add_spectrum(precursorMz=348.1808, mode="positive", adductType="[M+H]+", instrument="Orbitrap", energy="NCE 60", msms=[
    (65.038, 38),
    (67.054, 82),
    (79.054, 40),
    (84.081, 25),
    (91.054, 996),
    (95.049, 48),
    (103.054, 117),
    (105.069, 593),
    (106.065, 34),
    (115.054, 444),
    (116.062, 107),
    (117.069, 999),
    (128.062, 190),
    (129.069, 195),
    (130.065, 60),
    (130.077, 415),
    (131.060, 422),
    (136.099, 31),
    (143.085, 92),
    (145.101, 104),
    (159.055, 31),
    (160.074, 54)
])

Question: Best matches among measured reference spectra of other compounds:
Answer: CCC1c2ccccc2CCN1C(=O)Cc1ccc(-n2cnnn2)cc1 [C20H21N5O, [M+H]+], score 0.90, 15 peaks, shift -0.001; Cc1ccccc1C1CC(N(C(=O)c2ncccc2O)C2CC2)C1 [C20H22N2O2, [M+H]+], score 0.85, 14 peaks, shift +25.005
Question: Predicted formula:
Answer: C20H21N5O
Question: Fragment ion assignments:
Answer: 117.069 C9H9+, 105.069 C8H9+, 91.054 C7H7+
Question: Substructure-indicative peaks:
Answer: 91.054 = benzyl/tropylium
Question: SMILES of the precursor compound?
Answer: CC1(c2ccccc2)CC(NC(=O)Cc2ccc(-n3cnnn3)cc2)C1
